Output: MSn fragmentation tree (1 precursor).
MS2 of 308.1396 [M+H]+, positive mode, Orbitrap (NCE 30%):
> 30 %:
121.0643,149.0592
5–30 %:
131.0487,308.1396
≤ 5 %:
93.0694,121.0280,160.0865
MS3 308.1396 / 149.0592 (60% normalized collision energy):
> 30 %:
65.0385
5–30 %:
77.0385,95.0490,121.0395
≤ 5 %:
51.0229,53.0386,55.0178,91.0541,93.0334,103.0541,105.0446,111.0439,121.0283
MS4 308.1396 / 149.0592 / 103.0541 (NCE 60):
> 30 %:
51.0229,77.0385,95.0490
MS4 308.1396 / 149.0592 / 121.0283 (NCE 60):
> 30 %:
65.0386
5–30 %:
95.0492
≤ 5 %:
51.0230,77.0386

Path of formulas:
C18H18N3O2+, minus C9H9N3 gives C9H9O2+, minus CH2O2 gives C8H7+
C18H18N3O2+, minus C9H9N3 gives C9H9O2+, minus C2H4 gives C7H5O2+
{"formula": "C18H17N3O2", "name": "2-ethoxy-N-[4-(1H-pyrazol-3-yl)phenyl]benzamide", "smiles": "c1(C(=O)Nc2ccc(-c3ccn[nH]3)cc2)ccccc1OCC"}
